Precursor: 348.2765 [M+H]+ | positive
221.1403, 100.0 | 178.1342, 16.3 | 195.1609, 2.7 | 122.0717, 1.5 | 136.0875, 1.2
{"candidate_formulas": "C19H33N5O (+2.1 ppm), C18H38ClN3O (-3.2 ppm), C19H41NS2 (+3.4 ppm), C18H37NO5 (+5.9 ppm); 8 CHNOPSFCl formulas within 10 ppm", "formula": "C19H33N5O", "smiles": "CC1CCCC(NC(=O)NCCCc2nnc3n2CCCCC3)CC1", "instrument": "Bruker timsTOF Pro 2", "collision_energy": "40 eV", "ccs": "196.1"}
